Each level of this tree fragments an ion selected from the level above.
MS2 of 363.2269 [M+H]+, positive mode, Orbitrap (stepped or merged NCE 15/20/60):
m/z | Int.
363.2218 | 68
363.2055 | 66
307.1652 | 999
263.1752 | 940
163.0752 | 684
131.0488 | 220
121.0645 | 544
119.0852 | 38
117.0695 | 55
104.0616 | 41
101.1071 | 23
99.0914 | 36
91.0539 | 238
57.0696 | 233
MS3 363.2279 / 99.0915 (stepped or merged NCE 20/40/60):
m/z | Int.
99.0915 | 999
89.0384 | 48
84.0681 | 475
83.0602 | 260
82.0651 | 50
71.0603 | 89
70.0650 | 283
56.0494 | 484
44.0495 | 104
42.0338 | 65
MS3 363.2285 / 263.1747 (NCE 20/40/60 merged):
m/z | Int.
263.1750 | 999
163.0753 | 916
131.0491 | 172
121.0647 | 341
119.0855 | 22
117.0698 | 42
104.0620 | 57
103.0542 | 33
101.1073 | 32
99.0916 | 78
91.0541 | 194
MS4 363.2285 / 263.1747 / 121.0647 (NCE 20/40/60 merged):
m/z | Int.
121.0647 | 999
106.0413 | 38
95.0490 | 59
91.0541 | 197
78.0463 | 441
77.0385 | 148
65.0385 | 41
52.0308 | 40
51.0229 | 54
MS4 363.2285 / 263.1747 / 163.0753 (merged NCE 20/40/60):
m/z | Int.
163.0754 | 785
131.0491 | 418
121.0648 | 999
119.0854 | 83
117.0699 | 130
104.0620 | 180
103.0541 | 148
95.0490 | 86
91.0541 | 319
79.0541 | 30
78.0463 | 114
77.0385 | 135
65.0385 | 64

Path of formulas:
C20H31N2O4+, minus C15H20O4 gives C5H11N2+
C20H31N2O4+, minus C5H8O2 gives C15H23N2O2+, minus C7H14N2O gives C8H9O+
C20H31N2O4+, minus C5H8O2 gives C15H23N2O2+, minus C5H12N2 gives C10H11O2+
1. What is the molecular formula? C20H30N2O4
2. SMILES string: COC(=O)Cc1ccc(CN2CCN(C(=O)OC(C)(C)C)C(C)C2)cc1
